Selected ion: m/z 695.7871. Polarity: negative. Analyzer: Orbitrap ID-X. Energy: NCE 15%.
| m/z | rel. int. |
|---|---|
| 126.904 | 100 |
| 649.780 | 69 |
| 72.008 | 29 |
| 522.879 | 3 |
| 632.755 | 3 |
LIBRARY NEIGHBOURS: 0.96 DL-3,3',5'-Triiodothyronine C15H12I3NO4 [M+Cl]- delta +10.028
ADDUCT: [M+HCOO]-
FORMULA: C15H12I3NO4
PRECURSOR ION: C16H13I3NO6-
NAME: liothyronine
SMILES: NC(Cc1cc(I)c(Oc2ccc(O)c(I)c2)c(I)c1)C(=O)O
